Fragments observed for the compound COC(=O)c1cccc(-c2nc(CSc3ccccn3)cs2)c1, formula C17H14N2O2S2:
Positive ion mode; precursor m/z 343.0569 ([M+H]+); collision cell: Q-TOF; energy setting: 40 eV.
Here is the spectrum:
70.9962: I = 14
162.0555: I = 38
232.0431: I = 100
